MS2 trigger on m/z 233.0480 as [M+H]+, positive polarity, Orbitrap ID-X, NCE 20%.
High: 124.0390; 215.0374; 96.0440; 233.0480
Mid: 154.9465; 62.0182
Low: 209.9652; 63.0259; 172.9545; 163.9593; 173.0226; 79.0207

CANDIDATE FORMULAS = C5H8F4N4S (+0.6 ppm), C12H9ClN2O (+1.7 ppm), C10H5FN4O2 (+4.6 ppm); 12 CHNOPSFCl formulas within 5 ppm
FORMULA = C12H9ClN2O
FRAGMENTS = 215.0374 C12H8ClN2+
SMILES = c1ccc(C(=O)Nc2cccc(Cl)c2)nc1
NAME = 2-picolinic-acid 3-chloroaniline
